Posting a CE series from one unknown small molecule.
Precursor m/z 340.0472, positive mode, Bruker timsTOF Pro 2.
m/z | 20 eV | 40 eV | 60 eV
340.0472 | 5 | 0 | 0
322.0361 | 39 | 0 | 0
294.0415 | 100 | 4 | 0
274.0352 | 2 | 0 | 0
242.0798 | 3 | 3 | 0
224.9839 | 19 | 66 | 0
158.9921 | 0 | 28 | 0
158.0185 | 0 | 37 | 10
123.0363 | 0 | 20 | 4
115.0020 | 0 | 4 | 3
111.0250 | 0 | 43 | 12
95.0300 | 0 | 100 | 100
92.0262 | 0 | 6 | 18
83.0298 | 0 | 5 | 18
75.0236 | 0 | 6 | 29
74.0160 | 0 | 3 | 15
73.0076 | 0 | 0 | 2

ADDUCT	[M+H]+
FRAGMENTS	322.0361 C12H11F3NO4S+, 294.0415 C11H11F3NO3S+, 224.9839 C7H4F3O3S+, 123.0363 C3H9NO2S+
FORMULA	C12H12F3NO5S
SMILES	O=C(O)C1CCN(S(=O)(=O)c2ccccc2OC(F)(F)F)C1
